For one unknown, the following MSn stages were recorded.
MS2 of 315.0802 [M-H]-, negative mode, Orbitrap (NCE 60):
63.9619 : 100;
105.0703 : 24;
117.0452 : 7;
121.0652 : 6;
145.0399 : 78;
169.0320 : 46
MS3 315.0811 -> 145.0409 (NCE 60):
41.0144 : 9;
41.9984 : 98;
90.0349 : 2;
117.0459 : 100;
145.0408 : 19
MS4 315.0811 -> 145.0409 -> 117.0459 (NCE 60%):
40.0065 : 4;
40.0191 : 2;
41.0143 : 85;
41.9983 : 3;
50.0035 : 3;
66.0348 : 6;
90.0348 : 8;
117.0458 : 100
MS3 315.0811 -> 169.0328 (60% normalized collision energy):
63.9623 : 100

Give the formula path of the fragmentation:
C16H15N2O3S- -(C8H10O2S)-> C8H5N2O- -(CO)-> C7H5N2-
C16H15N2O3S- -(C8H6N2O)-> C8H9O2S-
Determine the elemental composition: C16H16N2O3S
Structure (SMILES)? Cc1ccc(S(=O)(=O)N2CC(=O)Nc3ccccc32)cc1C
